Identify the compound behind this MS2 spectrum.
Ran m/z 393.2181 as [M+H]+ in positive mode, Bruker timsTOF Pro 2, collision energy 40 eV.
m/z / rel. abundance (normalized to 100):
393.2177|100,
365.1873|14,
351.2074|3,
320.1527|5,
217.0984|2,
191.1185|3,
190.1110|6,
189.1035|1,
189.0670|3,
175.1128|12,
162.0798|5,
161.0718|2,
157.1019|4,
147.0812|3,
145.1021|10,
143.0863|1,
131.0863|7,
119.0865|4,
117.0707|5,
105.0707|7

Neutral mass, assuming [M+H]+: 393.2181 - 1.0073 = 392.2108 Da.
Candidates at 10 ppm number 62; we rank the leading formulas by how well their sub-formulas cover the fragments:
C17H28N8OS +0.4 ppm, 100%
C24H28N2O3 +2.1 ppm, 100%
C21H29FN2O4 -0.8 ppm, 95%
Tied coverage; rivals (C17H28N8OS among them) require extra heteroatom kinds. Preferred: C24H28N2O3, +2.1 ppm, RDBE 12.
The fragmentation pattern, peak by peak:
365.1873 C22H25N2O3+, loss of ethylene (C2H4)
320.1527 C20H20N2O2+, loss of C4H9O
190.1110 C11H14N2O+, loss of C13H15O2
175.1128 C12H15O+, loss of C12H14N2O2
162.0798 C9H10N2O+, loss of C15H19O2
145.1021 C11H13+, loss of C13H16N2O3
131.0863 C10H11+, loss of C14H18N2O3
117.0707 C9H9+, loss of C15H20N2O3
105.0707 C8H9+, loss of C16H20N2O3
The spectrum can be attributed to N-(1-ethyl-2-oxo-1,2,3,4-tetrahydroquinolin-6-yl)-4-(4-methylphenyl)oxane-4-carboxamide, C24H28N2O3, CCN1C(=O)CCc2cc(NC(=O)C3(c4ccc(C)cc4)CCOCC3)ccc21.
